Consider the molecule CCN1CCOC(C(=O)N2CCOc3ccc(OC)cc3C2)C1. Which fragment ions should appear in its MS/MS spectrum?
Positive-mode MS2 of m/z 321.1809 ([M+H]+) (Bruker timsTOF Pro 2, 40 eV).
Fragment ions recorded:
114.0917, 100 "C6H12NO+"; 84.0813, 24 "C5H10N+"; 100.0763, 12 "C5H10NO+"; 185.1287, 8 "C9H17N2O2+"; 86.0969, 7 "C5H12N+"; 112.0759, 4 "C6H10NO+"; 85.0528, 4 "C4H7NO+"; 137.0600, 4 "C8H9O2+"; 98.0604, 3 "C5H8NO+"; 114.0556, 3 "C5H8NO2+"; 72.0813, 2 "C4H10N+"
Ion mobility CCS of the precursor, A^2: 176.9
